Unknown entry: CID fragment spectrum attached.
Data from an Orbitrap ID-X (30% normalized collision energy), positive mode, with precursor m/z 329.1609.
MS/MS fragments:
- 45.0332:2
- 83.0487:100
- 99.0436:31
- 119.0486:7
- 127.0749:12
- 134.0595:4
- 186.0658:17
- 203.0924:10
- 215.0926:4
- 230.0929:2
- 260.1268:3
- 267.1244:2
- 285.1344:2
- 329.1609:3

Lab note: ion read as [M+H]+, so M = 329.1609 - 1.0073 = 328.1536 Da.
Formula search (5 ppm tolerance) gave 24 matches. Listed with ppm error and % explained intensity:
C17H20N4O3 +0.3 ppm, 100%
C9H22ClFN8O2 -0.6 ppm, 93%
C9H24N6O5S +2.2 ppm, 94%
C13H24F3N2O2P +2.7 ppm, 92%
C10H17FN10O2 +5.0 ppm, 91%
Top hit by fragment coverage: C17H20N4O3 [+0.3 ppm, RDBE 10]
Candidate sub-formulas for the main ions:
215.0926 C11H11N4O+, loss of C6H10O2
203.0924 C10H11N4O+, loss of C7H10O2
186.0658 C10H8N3O+, loss of C7H13NO2
127.0749 C7H11O2+, loss of C10H10N4O
119.0486 C8H7O+, loss of C9H14N4O2
99.0436 C5H7O2+, loss of C12H14N4O
83.0487 C5H7O+, loss of C12H14N4O2
Matched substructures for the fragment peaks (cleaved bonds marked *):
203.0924 *N(*)C(=O)c1cccc(Cn2cncn2)c1
186.0658 *C(=O)c1cccc(Cn2cncn2)c1
127.0749 *CCC1(CC*)OCCO1
119.0486 *Cc1cccc(C(*)=O)c1
Chemical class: Organoheterocyclic compounds > Piperidines
Taken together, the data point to 8-{3-[(1H-1,2,4-TRIAZOL-1-YL)METHYL]BENZOYL}-1,4-DIOXA-8-AZASPIRO[4.5]DECANE (C17H20N4O3; O1CCOC12CCN(C(=O)c1cccc(Cn3cncn3)c1)CC2).
